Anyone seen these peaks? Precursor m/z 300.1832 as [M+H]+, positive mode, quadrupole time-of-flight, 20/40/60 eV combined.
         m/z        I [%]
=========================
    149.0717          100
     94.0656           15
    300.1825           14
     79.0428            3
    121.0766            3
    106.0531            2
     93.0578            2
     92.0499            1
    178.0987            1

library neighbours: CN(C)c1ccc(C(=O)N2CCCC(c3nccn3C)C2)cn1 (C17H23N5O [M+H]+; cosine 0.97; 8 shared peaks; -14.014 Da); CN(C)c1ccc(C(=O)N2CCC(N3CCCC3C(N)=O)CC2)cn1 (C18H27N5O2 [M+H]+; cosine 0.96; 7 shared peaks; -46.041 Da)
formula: C16H21N5O
fragments: 149.0717 C8H9N2O+, 94.0656 C6H8N+, 79.0428 C5H5N+
name: N,N-dimethyl-5-[3-(1-methyl-1H-imidazol-2-yl)pyrrolidine-1-carbonyl]pyridin-2-amine
smiles: n1cc(C(=O)N2CCC(c3nccn3C)C2)ccc1N(C)C
